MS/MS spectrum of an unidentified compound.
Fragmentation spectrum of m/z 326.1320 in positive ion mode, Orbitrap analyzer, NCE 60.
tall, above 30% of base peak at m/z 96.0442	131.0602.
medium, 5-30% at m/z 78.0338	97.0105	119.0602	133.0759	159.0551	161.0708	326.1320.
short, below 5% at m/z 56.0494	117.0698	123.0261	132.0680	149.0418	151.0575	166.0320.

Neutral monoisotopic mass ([M+H]+): 326.1320 - 1.0073 = 325.1247 Da
Tolerance 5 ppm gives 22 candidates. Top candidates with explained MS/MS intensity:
C10H15N9O4 +0.1 ppm, 97%
C18H19N3OS -0.5 ppm, 100%
C8H17F2N9OS +0.7 ppm, 65%
C15H17F2N3O3 +2.8 ppm, 95%
C15H20FN3O2S -4.0 ppm, 100%
Tie-break: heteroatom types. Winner C18H19N3OS (-0.5 ppm, RDBE 11); runner-up C15H20FN3O2S needs more element kinds.
Annotated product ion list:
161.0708 C9H9N2O+, loss of C9H11NS
159.0551 C9H7N2O+, loss of C9H13NS
133.0759 C8H9N2+, loss of C10H11NOS
131.0602 C8H7N2+, loss of C10H13NOS
119.0602 C7H7N2+, loss of C11H13NOS
97.0105 C5H5S+, loss of C13H15N3O
96.0442 C5H6NO+, loss of C13H14N2S
78.0338 C5H4N+, loss of C13H16N2OS
56.0494 C3H6N+, loss of C15H14N2OS
The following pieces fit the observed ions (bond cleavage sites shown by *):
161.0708 *C(=O)c1c(C)nc2ccccn12
159.0551 *C(=O)c1c(C)nc2ccccn12
133.0759 *c1c(C)nc2ccccn12
131.0602 *c1c(C)nc2ccccn12
Verdict: c1ccn2c(C(=O)N3CCC(c4cccs4)CC3)c(C)nc2c1 (formula C18H19N3OS).
